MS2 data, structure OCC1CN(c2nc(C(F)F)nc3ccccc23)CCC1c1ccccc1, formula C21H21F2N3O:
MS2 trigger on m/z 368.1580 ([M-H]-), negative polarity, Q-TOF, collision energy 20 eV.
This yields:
(110.061,2) = C6H8NO-;(131.049,9) = C9H7O-;(133.066,8) = C9H9O-;(133.070,7);(165.056,3);(179.041,3) = C9H5F2N2-;(186.103,2) = C11H12N3-;(188.108,100) = C12H14NO-;(249.089,2);(322.125,3) = C20H16F2N2-;(338.144,4) = C20H18F2N3-
Collision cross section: 186.2
